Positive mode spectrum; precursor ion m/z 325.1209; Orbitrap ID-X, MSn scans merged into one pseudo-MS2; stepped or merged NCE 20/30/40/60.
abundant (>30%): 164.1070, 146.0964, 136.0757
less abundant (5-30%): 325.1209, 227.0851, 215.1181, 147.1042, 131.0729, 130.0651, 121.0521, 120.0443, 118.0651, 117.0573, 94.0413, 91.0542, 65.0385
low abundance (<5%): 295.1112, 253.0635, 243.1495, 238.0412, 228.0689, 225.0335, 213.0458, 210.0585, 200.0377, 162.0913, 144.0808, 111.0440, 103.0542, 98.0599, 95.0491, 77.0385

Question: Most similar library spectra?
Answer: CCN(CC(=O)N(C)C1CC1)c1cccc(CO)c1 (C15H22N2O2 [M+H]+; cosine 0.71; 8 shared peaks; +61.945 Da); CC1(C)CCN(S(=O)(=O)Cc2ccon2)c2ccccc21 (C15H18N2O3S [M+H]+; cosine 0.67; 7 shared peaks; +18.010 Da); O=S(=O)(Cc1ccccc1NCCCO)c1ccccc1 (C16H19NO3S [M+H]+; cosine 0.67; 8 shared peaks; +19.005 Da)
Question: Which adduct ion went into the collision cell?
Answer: [M+H]+
Question: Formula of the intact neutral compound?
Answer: C15H20N2O4S
Question: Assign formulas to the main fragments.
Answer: 147.1042 C10H13N+; 146.0964 C10H12N+; 65.0385 C5H5+
Question: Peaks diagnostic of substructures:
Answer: 91.0542 = benzyl/tropylium
Question: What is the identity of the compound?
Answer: 3-methyl-N-[(1-methyl-1,2,3,4-tetrahydroquinolin-7-yl)sulfonyl]oxetane-3-carboxamide
Question: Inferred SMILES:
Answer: c12ccc(S(=O)(=O)NC(=O)C3(C)COC3)cc1N(C)CCC2
